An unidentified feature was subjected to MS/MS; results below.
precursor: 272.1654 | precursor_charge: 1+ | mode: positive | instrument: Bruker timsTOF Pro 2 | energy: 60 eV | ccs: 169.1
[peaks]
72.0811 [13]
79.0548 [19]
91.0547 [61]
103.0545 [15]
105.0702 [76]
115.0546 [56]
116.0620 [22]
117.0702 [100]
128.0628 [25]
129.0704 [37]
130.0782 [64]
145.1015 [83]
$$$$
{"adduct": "[M+H-NH3]+", "neutral_mass": "288.1838", "precursor_ion": "C17H22NO2+", "fragments": "145.1015 C11H13+, 130.0782 C10H10+, 117.0702 C9H9+, 105.0702 C8H9+, 91.0547 C7H7+", "diagnostic_ions": "91.0547 = benzyl/tropylium", "formula": "C17H24N2O2", "rdbe": "7", "groups": "amide; benzene ring", "smiles": "c1c(CC(=O)NCC(C)(C)C(N)=O)ccc2c1CCCC2", "name": "2,2-dimethyl-3-[2-(5,6,7,8-tetrahydronaphthalen-2-yl)acetamido]propanamide"}
